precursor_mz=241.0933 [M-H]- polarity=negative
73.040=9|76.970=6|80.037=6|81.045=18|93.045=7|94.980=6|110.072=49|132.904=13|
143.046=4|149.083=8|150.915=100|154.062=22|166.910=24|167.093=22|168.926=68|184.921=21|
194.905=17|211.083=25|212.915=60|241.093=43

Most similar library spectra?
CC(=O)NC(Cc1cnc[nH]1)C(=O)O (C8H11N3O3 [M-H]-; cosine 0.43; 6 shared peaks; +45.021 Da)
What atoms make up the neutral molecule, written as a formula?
C9H14N4O4
Class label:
Organic acids and derivatives > Carboxylic acids and derivatives > Amino acids, peptides, and analogues
In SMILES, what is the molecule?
NC(CO)C(=O)NC(Cc1cnc[nH]1)C(=O)O
Name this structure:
Ser-His
Which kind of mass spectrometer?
Orbitrap ID-X
Which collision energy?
NCE 20/30/60 merged
